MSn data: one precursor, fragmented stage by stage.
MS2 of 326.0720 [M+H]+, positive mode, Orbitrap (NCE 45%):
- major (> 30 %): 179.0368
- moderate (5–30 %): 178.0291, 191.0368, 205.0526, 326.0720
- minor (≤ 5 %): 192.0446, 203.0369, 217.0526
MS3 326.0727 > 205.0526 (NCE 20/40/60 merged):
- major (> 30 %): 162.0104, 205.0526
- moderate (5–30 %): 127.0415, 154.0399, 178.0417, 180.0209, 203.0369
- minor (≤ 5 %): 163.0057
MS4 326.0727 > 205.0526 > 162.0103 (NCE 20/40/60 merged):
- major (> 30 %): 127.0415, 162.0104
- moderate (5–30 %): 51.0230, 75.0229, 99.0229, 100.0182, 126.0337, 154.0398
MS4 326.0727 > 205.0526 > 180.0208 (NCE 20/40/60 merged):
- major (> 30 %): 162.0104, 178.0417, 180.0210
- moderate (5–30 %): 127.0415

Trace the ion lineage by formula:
C14H17ClN3O2S+ -(C3H7NO2S)-> C11H10ClN2+ -(C2H5N)-> C9H5ClN+
FORMULA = C14H16ClN3O2S
SMILES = N1(S(C)(=O)=O)CCN(c2ccc3cc(Cl)ccc3n2)CC1
